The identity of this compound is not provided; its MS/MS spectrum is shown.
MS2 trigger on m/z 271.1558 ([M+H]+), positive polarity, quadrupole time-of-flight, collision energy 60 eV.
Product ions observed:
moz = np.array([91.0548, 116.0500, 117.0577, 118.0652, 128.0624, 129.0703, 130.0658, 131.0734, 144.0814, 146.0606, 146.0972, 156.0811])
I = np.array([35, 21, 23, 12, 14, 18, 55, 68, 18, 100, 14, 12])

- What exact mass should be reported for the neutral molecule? 270.1481
- Which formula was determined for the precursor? C15H19N4O+
- Composition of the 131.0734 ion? C9H9N+
- Peaks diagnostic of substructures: 91.0548 = benzyl/tropylium
- Give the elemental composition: C15H18N4O
- Any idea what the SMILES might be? Cc1ccc2c(c1)CCCN2C(=O)CCn1cncn1
